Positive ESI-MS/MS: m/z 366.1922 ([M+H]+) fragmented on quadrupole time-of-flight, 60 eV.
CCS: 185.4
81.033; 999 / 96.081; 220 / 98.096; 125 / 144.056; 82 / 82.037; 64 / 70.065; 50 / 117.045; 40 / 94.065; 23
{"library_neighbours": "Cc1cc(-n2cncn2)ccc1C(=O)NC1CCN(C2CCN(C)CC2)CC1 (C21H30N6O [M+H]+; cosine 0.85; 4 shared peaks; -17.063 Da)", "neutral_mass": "365.1852", "formula": "C20H23N5O2", "fragments": "98.096 C6H12N+; 96.081 C6H10N+; 81.033 C5H5O+", "rdbe": "12", "groups": "amide; tertiary amine; pyridine; piperidine; furan; pyrazole", "smiles": "CN1CCC(N(Cc2ccco2)C(=O)c2cccc(-n3cccn3)n2)CC1", "name": "N-[(furan-2-yl)methyl]-N-(1-methylpiperidin-4-yl)-6-(1H-pyrazol-1-yl)pyridine-2-carboxamide"}
